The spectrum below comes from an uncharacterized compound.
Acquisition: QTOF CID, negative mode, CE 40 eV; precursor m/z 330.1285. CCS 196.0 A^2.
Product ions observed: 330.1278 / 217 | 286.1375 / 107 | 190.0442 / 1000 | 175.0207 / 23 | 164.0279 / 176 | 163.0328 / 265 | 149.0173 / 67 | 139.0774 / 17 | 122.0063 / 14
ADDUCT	[M-H]-
FORMULA	C17H21N3O2S
SMILES	Cc1cc2c(NC3CC4(CCC(C(=O)O)CC4)C3)ncnc2s1
